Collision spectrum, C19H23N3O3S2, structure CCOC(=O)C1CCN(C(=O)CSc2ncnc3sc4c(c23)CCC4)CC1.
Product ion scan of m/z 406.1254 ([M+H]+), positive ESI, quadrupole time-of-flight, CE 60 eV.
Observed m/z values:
- 30-100%: 221.021,205.997,173.017
- 5-30%: 146.007,249.016,148.022,187.033,188.041
Ion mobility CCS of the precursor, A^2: 199.2
